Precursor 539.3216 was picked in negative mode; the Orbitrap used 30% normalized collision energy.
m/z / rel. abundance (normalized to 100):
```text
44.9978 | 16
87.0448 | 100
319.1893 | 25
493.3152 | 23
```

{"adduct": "[M+HCOO]-", "formula": "C28H46O7", "name": "Panuosterone", "smiles": "CC(C)C(C)(O)CC(O)C(C)(O)C1CCC2(O)C3=CC(=O)C4CC(O)C(O)CC4(C)C3CCC12C"}
